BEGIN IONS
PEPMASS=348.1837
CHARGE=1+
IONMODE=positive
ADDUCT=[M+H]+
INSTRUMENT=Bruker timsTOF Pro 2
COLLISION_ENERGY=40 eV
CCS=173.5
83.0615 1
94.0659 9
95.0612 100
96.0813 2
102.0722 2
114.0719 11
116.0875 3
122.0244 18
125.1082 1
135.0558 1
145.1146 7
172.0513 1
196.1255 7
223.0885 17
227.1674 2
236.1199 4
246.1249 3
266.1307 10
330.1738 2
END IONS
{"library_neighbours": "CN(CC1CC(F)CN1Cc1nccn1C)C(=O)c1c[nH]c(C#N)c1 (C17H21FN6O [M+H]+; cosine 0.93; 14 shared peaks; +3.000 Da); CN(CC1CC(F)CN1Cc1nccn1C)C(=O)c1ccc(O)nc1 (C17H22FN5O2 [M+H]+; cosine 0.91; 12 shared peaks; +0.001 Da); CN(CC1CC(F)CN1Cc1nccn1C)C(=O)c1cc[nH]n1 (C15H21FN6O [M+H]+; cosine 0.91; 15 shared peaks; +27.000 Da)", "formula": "C17H22FN5O2", "precursor_ion": "C17H23FN5O2+", "fragments": "266.1307 C13H17FN3O2+, 236.1199 C12H15FN3O+, 223.0885 C11H12FN2O2+, 196.1255 C10H15FN3+, 145.1146 C7H14FN2+, 122.0244 C6H4NO2+, 114.0719 C6H9FN+", "smiles": "CN(CC1CC(F)CN1Cc1nccn1C)C(=O)c1cccnc1O"}
